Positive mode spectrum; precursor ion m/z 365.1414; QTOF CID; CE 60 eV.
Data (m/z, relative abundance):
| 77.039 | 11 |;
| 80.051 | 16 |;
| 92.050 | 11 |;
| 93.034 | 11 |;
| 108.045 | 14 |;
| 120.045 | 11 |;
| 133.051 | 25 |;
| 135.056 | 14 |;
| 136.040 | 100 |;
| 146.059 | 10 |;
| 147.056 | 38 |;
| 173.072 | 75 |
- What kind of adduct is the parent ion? [M+H]+
- Exact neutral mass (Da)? 364.1336
- What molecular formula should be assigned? C20H17FN4O2
- Which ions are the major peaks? 135.056 C7H7N2O+; 120.045 C7H6NO+
- What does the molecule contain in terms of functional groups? benzene ring, piperidine, aryl fluoride
- Resolved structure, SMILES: Fc1ccc(-c2noc(C3CCCN(c4nc5ccccc5o4)C3)n2)cc1
